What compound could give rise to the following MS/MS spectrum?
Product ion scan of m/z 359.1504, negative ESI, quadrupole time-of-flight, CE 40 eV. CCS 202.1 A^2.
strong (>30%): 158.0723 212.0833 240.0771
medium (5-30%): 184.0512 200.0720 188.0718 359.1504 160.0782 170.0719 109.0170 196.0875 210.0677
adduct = [M-H]-
neutral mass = 360.1586
precursor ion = C21H19N4O2-
fragments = 240.0771 C13H10N3O2-, 212.0833 C12H10N3O-, 158.0723 C9H8N3-
formula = C21H20N4O2
rdbe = 14
groups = amide; lactam; benzene ring; imidazole
smiles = O=C(Nc1cccc(-c2ncc[nH]2)c1)C1CC(=O)N(Cc2ccccc2)C1
name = 1-benzyl-N-[3-(1H-imidazol-2-yl)phenyl]-5-oxopyrrolidine-3-carboxamide
